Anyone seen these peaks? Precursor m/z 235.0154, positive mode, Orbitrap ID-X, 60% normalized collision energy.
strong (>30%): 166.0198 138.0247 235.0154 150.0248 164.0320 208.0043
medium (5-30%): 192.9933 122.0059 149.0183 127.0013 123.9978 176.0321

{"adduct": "[M+H]+", "neutral_mass": "234.0075", "formula": "C8H5F3N2OS", "class": "Organoheterocyclic compounds / Benzothiazoles", "smiles": "Nc1nc2ccc(OC(F)(F)F)cc2s1", "name": "riluzole"}
